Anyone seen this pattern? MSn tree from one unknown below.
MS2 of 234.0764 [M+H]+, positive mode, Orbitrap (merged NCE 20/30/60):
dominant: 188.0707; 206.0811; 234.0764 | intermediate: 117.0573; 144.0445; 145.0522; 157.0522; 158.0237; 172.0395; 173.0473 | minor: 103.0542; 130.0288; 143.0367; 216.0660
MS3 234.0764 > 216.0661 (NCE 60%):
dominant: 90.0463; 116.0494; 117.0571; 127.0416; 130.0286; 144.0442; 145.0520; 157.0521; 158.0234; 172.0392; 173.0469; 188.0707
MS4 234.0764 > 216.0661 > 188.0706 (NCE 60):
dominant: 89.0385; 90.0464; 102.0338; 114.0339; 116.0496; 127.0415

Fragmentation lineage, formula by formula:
C12H12NO4+ -(H2O)-> C12H10NO3+ -(CO)-> C11H10NO2+
What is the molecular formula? C12H11NO4
What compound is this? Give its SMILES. COc1cc2ccc(C(=O)O)nc2cc1OC
Which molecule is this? 6,7-Dimethoxyquinoline-2-carboxylic acid
